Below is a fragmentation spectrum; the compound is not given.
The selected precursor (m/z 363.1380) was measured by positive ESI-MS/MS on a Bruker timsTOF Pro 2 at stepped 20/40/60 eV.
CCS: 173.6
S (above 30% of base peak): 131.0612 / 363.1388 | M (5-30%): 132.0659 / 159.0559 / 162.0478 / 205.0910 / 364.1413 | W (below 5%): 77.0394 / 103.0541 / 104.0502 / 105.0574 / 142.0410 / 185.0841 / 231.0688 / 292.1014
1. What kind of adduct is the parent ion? [M+H]+
2. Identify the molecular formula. C16H16F2N6O2
3. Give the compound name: 2-(2,2-difluoroethyl)-7-[2-(1H-indazol-5-yl)acetyl]-2H,3H,5H,6H,7H,8H-[1,2,4]triazolo[4,3-a]pyrazin-3-one
4. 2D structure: O=C(Cc1ccc2[nH]ncc2c1)N1CCn2c(nn(CC(F)F)c2=O)C1
